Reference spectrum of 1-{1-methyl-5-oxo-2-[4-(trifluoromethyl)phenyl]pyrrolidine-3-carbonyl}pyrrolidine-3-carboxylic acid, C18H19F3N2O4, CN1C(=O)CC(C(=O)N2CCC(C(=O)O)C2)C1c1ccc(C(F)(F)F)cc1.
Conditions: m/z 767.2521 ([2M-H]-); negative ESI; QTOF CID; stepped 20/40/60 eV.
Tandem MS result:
114.0561 2
152.0720 6
383.1224 100
Ion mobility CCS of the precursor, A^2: 261.3
